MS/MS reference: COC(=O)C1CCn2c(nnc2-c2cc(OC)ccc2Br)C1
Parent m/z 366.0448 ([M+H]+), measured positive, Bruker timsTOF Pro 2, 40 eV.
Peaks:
intense: 306.0242	351.0219	366.0452
moderate: 211.9713	226.0981	227.1063	244.1092	291.0009	323.0266
faint: 95.0612	184.0891	197.0959	198.1006	263.0059	264.0134	265.9923	272.1038	304.0081	334.0189
Ion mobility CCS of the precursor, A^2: 172.1
